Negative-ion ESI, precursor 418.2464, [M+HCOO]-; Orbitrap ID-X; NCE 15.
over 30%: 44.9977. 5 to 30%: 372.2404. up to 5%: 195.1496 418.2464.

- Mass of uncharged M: 373.2478
- Molecular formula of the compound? C20H31N5O2
- Determine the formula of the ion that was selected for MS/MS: C21H32N5O4-
- Substructure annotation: amide; urea; piperazine; imidazole
- Tentative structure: CC(=O)N1CCN(C(=O)NCc2cnc3n2CCCC3)CC12CCCCC2
